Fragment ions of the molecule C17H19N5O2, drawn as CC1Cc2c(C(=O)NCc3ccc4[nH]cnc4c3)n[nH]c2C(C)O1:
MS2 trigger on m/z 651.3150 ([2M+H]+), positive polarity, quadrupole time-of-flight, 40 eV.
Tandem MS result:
131.061 (100)  178.086 (5)  283.145 (13)  326.162 (84)
